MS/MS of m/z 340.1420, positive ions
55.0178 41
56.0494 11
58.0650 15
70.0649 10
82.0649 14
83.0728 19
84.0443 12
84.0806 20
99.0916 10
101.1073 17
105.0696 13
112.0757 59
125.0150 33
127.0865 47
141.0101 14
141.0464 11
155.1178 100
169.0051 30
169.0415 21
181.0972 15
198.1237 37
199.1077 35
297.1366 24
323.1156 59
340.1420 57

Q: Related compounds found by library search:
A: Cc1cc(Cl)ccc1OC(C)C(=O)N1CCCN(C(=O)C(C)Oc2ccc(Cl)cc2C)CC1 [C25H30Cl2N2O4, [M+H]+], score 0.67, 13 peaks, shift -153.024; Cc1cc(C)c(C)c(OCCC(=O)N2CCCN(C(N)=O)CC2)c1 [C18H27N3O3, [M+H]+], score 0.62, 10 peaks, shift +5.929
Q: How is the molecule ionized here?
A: [M+H]+
Q: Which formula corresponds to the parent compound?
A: C16H22ClN3O3
Q: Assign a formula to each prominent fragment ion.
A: 323.1156 C16H20ClN2O3+, 155.1178 C8H15N2O+, 127.0865 C6H11N2O+, 112.0757 C6H10NO+, 55.0178 C3H3O+
Q: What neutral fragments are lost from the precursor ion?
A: H3N (ammonia) to 323.1156
Q: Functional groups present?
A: amide; urea; benzene ring; aryl chloride
Q: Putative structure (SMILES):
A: O=C(N)N1CCCN(C(=O)C(C)Oc2ccc(Cl)cc2C)CC1
Q: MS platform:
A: Orbitrap ID-X, MSn scans merged into one pseudo-MS2
Q: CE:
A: stepped or merged NCE 15/20/40/60
